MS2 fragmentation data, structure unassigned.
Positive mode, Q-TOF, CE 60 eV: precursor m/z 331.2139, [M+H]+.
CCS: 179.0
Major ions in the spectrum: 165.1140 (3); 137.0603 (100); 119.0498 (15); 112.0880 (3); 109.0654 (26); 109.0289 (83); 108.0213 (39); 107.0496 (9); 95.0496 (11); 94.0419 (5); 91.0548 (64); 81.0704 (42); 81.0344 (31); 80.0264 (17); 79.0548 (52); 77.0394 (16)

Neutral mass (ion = [M+H]+): 331.2139 - 1.0073 = 330.2066 Da.
Got 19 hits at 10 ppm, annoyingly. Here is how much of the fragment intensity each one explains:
C15H27FN4O3 -0.3 ppm, 100%
C16H31N2O3P -1.8 ppm, 97%
C18H26N4O2 +3.2 ppm, 100%
C13H27ClN8 +5.8 ppm, 94%
C15H30N4O2S -7.0 ppm, 97%
Coverage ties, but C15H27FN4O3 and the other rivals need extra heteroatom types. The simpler C18H26N4O2 is right (+3.2 ppm; RDBE 8).
Fragments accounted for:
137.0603 C8H9O2+, loss of C10H18N4
109.0289 C6H5O2+, loss of C12H22N4
91.0548 C7H7+, loss of C11H20N4O2
81.0704 C6H9+, loss of C12H18N4O2
79.0548 C6H7+, loss of C12H20N4O2
Substructure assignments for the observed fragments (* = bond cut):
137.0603 *C(=O)c1ccoc1CCC
109.0289 *Cc1occc1C(*)=O
Identification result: 2-[5-(propan-2-yl)-1H-1,2,4-triazol-3-yl]-1-(2-propylfuran-3-carbonyl)piperidine (C18H26N4O2) with SMILES CCCc1occc1C(=O)N1CCCCC1c1n[nH]c(C(C)C)n1.
